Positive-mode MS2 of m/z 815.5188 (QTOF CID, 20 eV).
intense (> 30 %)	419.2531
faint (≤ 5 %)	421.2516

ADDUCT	[2M+Na]+
FORMULA	C22H32N6O
FRAGMENTS	419.2531 C22H32N6NaO+
